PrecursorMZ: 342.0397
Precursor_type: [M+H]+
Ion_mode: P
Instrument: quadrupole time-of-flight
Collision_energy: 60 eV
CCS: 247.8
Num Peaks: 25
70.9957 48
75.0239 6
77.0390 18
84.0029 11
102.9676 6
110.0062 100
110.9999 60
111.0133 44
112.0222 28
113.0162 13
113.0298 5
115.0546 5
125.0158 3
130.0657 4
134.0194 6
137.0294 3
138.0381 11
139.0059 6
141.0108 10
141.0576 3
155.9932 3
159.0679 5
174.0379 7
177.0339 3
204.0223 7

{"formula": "C15H16ClNO2S2", "smiles": "O=S(Cc1csc(COc2ccc(Cl)cc2)n1)CC1CC1"}
